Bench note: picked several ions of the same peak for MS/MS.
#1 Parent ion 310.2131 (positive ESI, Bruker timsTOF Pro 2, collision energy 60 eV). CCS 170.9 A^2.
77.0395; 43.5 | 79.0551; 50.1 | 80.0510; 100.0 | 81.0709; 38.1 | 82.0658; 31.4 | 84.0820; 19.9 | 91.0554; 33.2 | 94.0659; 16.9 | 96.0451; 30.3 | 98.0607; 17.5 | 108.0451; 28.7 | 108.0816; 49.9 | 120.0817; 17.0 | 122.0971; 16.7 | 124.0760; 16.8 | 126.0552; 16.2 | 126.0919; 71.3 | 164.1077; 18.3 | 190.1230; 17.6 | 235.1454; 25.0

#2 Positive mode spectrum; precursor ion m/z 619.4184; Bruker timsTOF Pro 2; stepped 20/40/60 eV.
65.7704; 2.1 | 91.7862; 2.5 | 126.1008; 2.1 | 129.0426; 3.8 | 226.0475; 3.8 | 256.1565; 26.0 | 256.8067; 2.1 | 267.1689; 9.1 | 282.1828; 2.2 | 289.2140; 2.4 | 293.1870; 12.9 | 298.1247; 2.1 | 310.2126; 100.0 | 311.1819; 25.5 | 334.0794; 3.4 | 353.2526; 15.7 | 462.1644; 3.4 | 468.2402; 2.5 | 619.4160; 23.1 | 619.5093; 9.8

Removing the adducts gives 309.2058 from 310.2131 as [M+H]+; 309.2056 from 619.4184 as [2M+H]+.
Formula:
C16H27N3O3
Annotated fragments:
from the [2M+H]+ precursor, 310.2126 C16H28N3O3+, 293.1870 C16H25N2O3+, 267.1689 C14H23N2O3+
Candidate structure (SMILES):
CC1(C)CN(C(=O)C2(C3(O)CNC3)CCC2)CC2(CNC2)O1
